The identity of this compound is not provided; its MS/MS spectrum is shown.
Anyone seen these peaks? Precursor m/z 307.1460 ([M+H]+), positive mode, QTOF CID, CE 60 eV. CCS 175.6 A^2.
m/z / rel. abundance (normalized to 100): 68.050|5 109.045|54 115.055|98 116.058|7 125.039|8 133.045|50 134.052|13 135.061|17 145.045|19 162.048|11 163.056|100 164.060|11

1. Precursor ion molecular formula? C16H20FN2O3+
2. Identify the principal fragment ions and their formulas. 163.056 C10H8FO+, 115.055 C9H7+, 109.045 C7H6F+
3. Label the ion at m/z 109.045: C7H6F+
4. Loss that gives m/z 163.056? C6H12N2O2
5. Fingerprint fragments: 109.045 = fluorobenzyl
6. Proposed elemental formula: C16H19FN2O3
7. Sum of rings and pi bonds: 8
8. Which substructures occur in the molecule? amide; methoxy; secondary amine; benzene ring; pyrrolidine; furan; aryl fluoride
9. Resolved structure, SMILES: COC1CNC(C(=O)NCc2oc3ccc(F)cc3c2C)C1
